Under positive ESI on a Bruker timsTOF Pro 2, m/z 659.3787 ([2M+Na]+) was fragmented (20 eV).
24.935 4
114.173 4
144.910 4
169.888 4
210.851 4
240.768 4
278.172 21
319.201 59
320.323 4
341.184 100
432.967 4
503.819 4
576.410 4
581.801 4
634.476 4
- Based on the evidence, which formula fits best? C18H26N2O3
- Translate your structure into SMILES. c1(CNC(=O)N2CCC23CCOC3)ccc(OCCC)cc1C
